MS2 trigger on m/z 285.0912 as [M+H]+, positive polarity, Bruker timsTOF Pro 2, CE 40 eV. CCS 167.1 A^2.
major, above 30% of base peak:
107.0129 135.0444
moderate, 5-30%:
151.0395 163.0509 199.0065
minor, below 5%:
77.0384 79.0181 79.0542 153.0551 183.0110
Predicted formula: C12H16N2O4S
Proposed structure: NC1CCN(S(=O)(=O)c2ccc3c(c2)OCCO3)C1
Molecule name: (3R)-1-(2,3-dihydro-1,4-benzodioxine-6-sulfonyl)pyrrolidin-3-amine
